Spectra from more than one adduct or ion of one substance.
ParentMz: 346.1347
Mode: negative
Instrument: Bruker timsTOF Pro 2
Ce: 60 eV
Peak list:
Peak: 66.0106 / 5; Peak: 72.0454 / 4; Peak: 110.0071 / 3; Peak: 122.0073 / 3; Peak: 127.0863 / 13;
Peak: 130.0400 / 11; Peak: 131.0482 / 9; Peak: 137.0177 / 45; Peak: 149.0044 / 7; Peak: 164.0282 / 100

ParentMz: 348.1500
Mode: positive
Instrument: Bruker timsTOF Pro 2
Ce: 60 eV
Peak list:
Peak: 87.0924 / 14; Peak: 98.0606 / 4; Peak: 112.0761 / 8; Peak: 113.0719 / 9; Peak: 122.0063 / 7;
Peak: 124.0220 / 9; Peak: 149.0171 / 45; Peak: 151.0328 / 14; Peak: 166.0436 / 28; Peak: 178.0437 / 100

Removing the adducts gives 347.1420 from 346.1347 as [M-H]-; 347.1427 from 348.1500 as [M+H]+.
- What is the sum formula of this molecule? C16H21N5O2S
- Can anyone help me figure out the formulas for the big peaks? from the [M-H]- precursor, 164.0282 C7H6N3S-; 137.0177 C6H5N2S-; 127.0863 C6H11N2O-; 72.0454 C3H6NO-
- Translate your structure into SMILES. CC(=O)N1CCN(C(=O)CCNc2ncnc3scc(C)c23)CC1
